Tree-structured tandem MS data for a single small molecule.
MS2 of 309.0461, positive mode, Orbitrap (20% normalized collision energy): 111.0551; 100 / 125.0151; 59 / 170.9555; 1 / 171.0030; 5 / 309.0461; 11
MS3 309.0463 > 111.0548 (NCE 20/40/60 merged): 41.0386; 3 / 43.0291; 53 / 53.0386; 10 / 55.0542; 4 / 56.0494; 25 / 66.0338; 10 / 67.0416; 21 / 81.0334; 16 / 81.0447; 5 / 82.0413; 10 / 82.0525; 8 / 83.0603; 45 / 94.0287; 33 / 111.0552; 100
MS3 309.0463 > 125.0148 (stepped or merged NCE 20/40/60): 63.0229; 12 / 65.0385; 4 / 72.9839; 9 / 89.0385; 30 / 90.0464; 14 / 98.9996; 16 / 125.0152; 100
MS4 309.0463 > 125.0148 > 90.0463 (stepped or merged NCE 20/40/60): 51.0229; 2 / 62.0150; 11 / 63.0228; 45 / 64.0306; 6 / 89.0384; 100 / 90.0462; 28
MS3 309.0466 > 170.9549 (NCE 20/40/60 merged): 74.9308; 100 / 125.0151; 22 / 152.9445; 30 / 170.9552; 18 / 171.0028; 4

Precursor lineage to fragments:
C14H14ClN2O2S+ -(C9H7ClOS)-> C5H7N2O+
C14H14ClN2O2S+ -(C7H8N2O2S)-> C7H6Cl+ -(Cl)-> C7H6+
- Precursor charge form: [M+H]+
- Chemical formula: C14H13ClN2O2S
- Structure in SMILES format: O=C(CSCc1ccccc1Cl)NN=Cc1ccco1
